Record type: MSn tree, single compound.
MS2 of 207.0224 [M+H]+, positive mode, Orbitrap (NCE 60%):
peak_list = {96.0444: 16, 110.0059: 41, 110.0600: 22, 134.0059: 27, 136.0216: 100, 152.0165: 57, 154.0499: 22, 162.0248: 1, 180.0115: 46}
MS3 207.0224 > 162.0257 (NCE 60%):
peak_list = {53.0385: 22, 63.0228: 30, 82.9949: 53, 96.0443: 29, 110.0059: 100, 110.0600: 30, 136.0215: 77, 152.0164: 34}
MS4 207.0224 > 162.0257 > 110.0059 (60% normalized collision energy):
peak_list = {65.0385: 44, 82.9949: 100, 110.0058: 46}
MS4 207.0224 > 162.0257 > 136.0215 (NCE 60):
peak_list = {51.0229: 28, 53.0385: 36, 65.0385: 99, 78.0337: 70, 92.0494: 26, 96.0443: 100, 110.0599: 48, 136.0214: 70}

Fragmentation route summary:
C9H7N2O2S+ -(CHO2)-> C8H6N2S+ -(CN)-> C7H6NS+
{"formula": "C9H6N2O2S", "smiles": "O=C(O)c1ccc(-c2cscn2)nc1"}
